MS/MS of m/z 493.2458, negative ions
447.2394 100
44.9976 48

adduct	[M+HCOO]-
formula	C26H32N4O3
smiles	Cc1cccc(N2CCN(C(=O)C3CC(=O)N(c4cccc(NC(=O)C(C)C)c4)C3)CC2)c1
name	2-METHYL-N-(3-{4-[4-(3-METHYLPHENYL)PIPERAZINE-1-CARBONYL]-2-OXOPYRROLIDIN-1-YL}PHENYL)PROPANAMIDE
instrument	Orbitrap ID-X
collision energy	15% (normalized)
